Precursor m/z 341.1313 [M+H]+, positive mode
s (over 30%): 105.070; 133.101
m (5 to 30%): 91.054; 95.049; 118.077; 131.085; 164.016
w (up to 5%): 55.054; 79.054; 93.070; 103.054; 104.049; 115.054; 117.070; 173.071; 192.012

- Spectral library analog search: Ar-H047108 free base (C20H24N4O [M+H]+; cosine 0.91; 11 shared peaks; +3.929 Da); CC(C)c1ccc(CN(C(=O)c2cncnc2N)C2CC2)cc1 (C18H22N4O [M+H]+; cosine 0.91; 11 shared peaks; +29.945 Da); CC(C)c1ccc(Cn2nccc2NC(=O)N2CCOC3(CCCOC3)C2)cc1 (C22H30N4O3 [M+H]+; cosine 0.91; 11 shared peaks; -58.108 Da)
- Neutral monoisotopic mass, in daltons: 340.1245
- From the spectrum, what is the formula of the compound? C19H20N2O2S
- Putative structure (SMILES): CC(C)c1ccc(CNC(=O)CSc2nc3ccccc3o2)cc1
- What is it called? 2-(1,3-benzoxazol-2-ylsulfanyl)-N-(4-isopropylbenzyl)acetamide
- MS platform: Orbitrap ID-X
- Energy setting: NCE 60
